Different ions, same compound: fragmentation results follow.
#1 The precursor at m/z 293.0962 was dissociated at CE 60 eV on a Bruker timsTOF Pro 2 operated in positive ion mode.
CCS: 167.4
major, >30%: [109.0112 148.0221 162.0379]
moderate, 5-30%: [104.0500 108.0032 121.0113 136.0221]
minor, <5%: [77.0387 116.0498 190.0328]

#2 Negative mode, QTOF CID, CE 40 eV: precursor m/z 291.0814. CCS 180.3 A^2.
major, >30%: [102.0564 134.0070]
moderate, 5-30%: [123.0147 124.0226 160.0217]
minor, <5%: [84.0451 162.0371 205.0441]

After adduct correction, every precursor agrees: 292.0889 from 293.0962 as [M+H]+; 292.0887 from 291.0814 as [M-H]-.
formula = C14H16N2O3S
fragments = from the [M+H]+ precursor, 162.0379 C9H8NS+; 148.0221 C8H6NS+; 136.0221 C7H6NS+
smiles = C(Cc1nc2ccccc2s1)C(=O)NCCCC(=O)O
